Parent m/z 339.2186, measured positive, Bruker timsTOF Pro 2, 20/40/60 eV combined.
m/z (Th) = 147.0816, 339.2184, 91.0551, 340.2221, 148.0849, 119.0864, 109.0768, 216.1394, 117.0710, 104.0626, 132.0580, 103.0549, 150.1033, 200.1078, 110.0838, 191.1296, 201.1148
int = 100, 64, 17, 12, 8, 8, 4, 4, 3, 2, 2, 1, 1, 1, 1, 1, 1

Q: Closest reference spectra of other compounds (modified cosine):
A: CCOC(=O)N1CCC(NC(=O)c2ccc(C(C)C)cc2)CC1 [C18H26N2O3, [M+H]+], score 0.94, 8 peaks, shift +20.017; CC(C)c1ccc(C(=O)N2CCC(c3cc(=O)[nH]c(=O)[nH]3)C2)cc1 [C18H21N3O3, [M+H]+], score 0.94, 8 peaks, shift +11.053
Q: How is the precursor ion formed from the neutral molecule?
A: [M+H]+
Q: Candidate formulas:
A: C20H26N4O (+2.0 ppm), C12H30N6O3S (+3.9 ppm), C15H26F4N4 (+5.8 ppm); 25 CHNOPSFCl formulas within 10 ppm
Q: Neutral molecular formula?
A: C20H26N4O
Q: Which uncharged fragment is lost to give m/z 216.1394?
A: C6H9N3
Q: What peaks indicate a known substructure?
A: 91.0551 = benzyl/tropylium
Q: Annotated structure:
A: C1CN(c2nc(C)cnc2C)CCN1C(=O)c1ccc(C(C)C)cc1
Q: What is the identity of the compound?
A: 2,5-dimethyl-3-{4-[4-(propan-2-yl)benzoyl]piperazin-1-yl}pyrazine
